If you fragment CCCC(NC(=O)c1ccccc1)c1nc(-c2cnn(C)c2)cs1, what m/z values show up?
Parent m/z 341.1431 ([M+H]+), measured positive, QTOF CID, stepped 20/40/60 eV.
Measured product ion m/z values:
77.039 -> I=7
105.034 -> I=11
138.026 -> I=36
178.044 -> I=25
179.052 -> I=22
220.091 -> I=100
222.088 -> I=6
341.143 -> I=13
Ion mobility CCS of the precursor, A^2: 184.8
